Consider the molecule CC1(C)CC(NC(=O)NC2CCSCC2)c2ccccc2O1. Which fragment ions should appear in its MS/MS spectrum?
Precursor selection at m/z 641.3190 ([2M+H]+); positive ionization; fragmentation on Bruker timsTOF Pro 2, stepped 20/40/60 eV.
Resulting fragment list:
Product m/z|abundance|assignment
161.097|999|C11H13O+
118.069|147|C5H12NS+
119.050|58|C8H7O+
101.042|54|C5H9S+
144.048|21|C6H10NOS+
